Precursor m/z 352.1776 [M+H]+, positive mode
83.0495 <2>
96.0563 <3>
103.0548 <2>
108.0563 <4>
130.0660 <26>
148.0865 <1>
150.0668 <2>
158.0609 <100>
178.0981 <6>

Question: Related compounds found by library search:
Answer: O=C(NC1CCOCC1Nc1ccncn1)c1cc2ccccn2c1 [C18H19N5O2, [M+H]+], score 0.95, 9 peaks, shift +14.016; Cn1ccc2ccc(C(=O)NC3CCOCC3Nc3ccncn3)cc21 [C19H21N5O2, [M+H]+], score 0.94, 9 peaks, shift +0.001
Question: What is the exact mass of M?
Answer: 351.1695
Question: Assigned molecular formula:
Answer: C19H21N5O2
Question: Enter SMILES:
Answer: Cn1ccc2c(C(=O)NC3CCOCC3Nc3ccncn3)cccc21
Question: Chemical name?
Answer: 1-methyl-N-[(3S,4S)-3-[(pyrimidin-4-yl)amino]oxan-4-yl]-1H-indole-4-carboxamide
Question: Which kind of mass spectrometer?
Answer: Bruker timsTOF Pro 2
Question: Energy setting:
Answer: 40 eV
Question: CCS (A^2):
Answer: 190.9
